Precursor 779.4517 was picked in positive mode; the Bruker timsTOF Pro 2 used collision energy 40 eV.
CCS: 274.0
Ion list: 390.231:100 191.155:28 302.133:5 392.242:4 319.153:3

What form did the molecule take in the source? [2M+H]+
Give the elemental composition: C23H27N5O
Elucidated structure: Cn1cc(-c2ccccc2)c(NC(=O)NCc2cccc(CN3CCCC3)c2)n1
